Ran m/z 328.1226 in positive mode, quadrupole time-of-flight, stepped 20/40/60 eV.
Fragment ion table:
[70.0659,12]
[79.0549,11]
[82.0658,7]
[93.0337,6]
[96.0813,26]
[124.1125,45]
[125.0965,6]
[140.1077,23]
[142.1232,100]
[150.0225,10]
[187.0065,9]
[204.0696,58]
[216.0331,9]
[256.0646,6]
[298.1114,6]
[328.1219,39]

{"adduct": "[M+H]+", "formula": "C15H21NO5S", "smiles": "COc1cccc(O)c1S(=O)(=O)N1CCCC1C1CCCO1"}
